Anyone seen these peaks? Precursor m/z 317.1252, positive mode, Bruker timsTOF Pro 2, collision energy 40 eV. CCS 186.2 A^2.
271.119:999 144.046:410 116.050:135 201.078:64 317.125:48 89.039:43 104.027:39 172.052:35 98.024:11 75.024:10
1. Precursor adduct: [M+H]+
2. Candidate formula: C15H16N4O4
3. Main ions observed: 271.119 C14H15N4O2+; 201.078 C10H9N4O+; 144.046 C9H6NO+; 116.050 C8H6N+; 89.039 C7H5+
4. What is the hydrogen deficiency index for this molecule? 10
5. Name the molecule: 4-hydroxy-1-[4-(1H-1,2,3-triazol-1-yl)benzoyl]piperidine-4-carboxylic acid
6. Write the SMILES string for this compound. O=C(c1ccc(-n2ccnn2)cc1)N1CCC(O)(C(=O)O)CC1
